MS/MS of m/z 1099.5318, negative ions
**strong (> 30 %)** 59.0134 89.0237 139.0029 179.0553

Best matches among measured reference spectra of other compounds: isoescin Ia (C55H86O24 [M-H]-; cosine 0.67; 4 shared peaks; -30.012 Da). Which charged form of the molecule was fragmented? [M-H]-. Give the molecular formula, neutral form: C54H84O23. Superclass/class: Organic oxygen compounds > Organooxygen compounds. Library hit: Sodium aescinate. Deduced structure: CC(=O)OC(C)C(C)C(=O)OCC12C3CC4(C)C(=CCC5C6(C)CCC(OC7OC(C(=O)O)C(OC8OC(CO)C(O)C(O)C8O)C(O)C7OC7OCC(O)C(O)C7O)C(C)(CO)C6CCC54C)C1CC(C)(C)C(O3)C2O. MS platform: Orbitrap ID-X. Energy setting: 20% (normalized).
